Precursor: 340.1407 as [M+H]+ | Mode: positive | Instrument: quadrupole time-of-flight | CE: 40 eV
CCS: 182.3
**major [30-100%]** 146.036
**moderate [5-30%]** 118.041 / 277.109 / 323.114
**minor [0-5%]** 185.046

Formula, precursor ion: C17H18N5O3+. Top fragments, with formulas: 323.114 C17H15N4O3+; 277.109 C16H13N4O+; 146.036 C7H4N3O+; 118.041 C6H4N3+. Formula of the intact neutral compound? C17H17N5O3. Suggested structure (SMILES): NC(=O)c1cnn2c(C(=O)NCC(O)Cc3ccccc3)ccnc12.
